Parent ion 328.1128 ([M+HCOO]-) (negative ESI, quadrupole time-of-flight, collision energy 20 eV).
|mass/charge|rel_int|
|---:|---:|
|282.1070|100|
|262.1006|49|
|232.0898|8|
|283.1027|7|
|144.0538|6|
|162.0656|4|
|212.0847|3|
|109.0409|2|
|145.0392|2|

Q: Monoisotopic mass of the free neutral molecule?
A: 283.1132
Q: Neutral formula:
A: C13H15F2N3O2
Q: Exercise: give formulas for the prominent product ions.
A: 282.1070 C13H14F2N3O2-, 162.0656 C8H8N3O-
Q: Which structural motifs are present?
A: alcohol; tertiary amine; pyrrolidine; furan; pyrazole
Q: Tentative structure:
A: OCC1CC(F)(F)CN1Cc1ccc(-c2ccn[nH]2)o1
